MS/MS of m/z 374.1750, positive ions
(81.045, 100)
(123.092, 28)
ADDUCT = [M+H]+
NEUTRAL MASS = 373.1669
FORMULA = C19H24ClN5O
FRAGMENTS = 123.092 C7H11N2+; 81.045 C4H5N2+
NAME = {[5-(2-chlorophenyl)-1,3,4-oxadiazol-2-yl]methyl}({[1-(propan-2-yl)-1H-pyrazol-3-yl]methyl})propylamine
SMILES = CCCN(Cc1ccn(C(C)C)n1)Cc1nnc(-c2ccccc2Cl)o1
INSTRUMENT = Bruker timsTOF Pro 2
COLLISION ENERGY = 60 eV
CCS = 191.4
